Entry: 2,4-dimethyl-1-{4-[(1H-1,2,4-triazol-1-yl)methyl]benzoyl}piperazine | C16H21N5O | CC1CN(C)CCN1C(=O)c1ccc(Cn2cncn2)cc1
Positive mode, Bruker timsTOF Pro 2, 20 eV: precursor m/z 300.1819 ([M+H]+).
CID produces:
mass, I (%), Ion
113.1085, 7, C6H13N2+
162.0921, 3, C10H12NO+
186.0669, 100, C10H8N3O+
231.1498, 33, C14H19N2O+
243.1248, 3, C13H15N4O+
257.1403, 3, C14H17N4O+
300.1827, 49, C16H22N5O+
CCS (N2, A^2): 183.1
